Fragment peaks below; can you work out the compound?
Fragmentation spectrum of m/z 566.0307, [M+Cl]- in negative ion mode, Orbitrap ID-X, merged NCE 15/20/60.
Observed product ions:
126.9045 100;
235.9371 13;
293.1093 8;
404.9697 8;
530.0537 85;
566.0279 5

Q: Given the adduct [M+Cl]-, what is the neutral mass? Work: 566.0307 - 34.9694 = 531.0613 Da.
Elemental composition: C21H21F3IN3O2, -3.3 ppm, RDBE 11.
Fragments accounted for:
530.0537 C21H20F3IN3O2-, loss of hydrogen chloride (ClH)
235.9371 C6H4FIN-, loss of C15H17ClF2N2O2
126.9045 I-, loss of C21H21ClF3N3O2; iodide
Fragment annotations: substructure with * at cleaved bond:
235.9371 *Nc1ccc(I)cc1F
Chemical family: Benzenoids > Benzene and substituted derivatives > Benzoic acids and derivatives
Compound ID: Cobimetinib; molecular formula C21H21F3IN3O2; SMILES O=C(c1ccc(F)c(F)c1Nc1ccc(I)cc1F)N1CC(O)(C2CCCCN2)C1
Stereoisomers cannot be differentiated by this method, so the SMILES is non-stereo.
